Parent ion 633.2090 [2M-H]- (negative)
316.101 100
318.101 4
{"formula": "C17H19NO3S", "precursor_ion": "C34H37N2O6S2-", "fragments": "316.101 C17H18NO3S-", "instrument": "Bruker timsTOF Pro 2", "collision_energy": "20 eV", "ccs": "242.1"}
